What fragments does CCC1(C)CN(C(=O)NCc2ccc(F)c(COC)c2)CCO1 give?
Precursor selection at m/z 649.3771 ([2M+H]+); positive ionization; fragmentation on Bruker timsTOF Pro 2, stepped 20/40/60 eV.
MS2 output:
Big peaks [above 30% of base peak]	325.1923 [C17H26FN2O3+]
Mid-size peaks [5-30%]	130.1245 [C7H16NO+]	128.1080 [C7H14NO+]
Small peaks [below 5%]	153.0705 [C9H10FO+]
Ion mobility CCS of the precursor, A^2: 244.9
